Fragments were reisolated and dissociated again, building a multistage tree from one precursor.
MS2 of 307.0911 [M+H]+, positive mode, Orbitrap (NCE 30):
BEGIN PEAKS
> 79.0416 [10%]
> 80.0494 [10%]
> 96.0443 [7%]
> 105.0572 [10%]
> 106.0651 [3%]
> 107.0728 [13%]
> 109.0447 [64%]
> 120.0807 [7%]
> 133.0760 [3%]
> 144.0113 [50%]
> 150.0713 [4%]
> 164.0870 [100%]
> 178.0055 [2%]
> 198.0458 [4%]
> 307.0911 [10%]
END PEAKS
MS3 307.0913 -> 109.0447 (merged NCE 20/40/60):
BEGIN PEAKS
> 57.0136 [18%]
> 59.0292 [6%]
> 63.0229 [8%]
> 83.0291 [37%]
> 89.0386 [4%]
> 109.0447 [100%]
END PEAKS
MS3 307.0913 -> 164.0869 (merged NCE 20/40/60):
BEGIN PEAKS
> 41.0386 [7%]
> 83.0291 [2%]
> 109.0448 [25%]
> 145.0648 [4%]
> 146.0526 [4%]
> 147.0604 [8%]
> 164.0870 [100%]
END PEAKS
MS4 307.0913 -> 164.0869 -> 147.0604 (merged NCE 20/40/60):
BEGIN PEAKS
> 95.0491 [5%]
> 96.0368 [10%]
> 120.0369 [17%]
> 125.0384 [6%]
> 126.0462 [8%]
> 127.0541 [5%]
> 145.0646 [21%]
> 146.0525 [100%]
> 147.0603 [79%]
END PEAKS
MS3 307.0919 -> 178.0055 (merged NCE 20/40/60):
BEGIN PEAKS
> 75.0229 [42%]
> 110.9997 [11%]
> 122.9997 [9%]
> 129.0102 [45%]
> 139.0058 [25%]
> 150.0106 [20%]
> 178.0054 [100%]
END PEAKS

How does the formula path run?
C15H16FN2O2S+ -(C8H10N2O2S)-> C7H6F+
C15H16FN2O2S+ -(C5H5NO2S)-> C10H11FN+ -(H3N)-> C10H8F+
1. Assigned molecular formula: C15H15FN2O2S
2. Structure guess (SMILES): O=S(=O)(c1cccnc1)N(Cc1ccc(F)cc1)C1CC1
